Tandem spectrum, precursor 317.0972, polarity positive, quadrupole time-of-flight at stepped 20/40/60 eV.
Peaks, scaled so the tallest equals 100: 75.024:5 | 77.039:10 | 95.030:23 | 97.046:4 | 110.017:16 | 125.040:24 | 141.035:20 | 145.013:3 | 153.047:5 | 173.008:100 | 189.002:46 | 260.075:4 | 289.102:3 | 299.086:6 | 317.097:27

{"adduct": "[M+H]+", "neutral_mass": "316.0893", "precursor_ion": "C13H18FN2O4S+", "fragments": "299.086 C13H16FN2O3S+; 260.075 C11H15FNO3S+; 189.002 C7H6FO3S+; 173.008 C7H6FO2S+; 125.040 C7H6FO+; 110.017 C6H3FO+; 97.046 C6H6F+; 95.030 C6H4F+", "neutral_losses": "H2O (water) to 299.086", "formula": "C13H17FN2O4S", "rdbe": "6", "groups": "lactam, methoxy, sulfonamide, benzene ring, aryl fluoride", "smiles": "COc1ccc(S(=O)(=O)NC2C(=O)NCC2(C)C)cc1F"}
